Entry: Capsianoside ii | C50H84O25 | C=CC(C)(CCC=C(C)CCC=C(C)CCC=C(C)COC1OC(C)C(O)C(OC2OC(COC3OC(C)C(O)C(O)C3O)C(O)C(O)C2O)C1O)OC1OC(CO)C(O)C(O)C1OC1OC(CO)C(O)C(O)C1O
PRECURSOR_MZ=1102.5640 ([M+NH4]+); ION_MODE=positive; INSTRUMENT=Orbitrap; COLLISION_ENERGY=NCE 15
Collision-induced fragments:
strong (>30%): 271.2424 273.0973 [C12H17O7+] 293.1235 [C12H21O8+] 309.1188 [C12H21O9+]
medium (5-30%): 85.0283 [C4H5O2+] 129.0545 [C6H9O3+] 147.0652 [C6H11O4+] 239.0916 257.1024 275.1129 [C12H19O7+] 417.3011 455.1785
